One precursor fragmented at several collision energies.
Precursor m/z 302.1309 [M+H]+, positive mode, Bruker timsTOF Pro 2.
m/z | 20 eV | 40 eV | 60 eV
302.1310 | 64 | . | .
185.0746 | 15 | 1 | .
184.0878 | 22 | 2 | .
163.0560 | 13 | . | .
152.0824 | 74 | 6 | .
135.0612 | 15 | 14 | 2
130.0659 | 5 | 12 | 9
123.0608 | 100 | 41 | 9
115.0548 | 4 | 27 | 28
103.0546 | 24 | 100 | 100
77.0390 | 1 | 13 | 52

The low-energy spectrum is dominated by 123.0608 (C8H8F+), the high-energy spectrum by 103.0546 (C8H7+).
Formula: C16H16FN3O2
Name: 5-(1-fluoro-2-phenylethyl)-3-(2-propyl-1,3-oxazol-4-yl)-1,2,4-oxadiazole
Smiles: CCCc1nc(-c2noc(C(F)Cc3ccccc3)n2)co1
